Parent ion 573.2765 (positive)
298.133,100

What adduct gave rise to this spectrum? [2M+Na]+. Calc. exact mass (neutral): 275.1434. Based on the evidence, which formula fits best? C15H18FN3O. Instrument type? Bruker timsTOF Pro 2. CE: 60 eV. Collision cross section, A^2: 232.9.
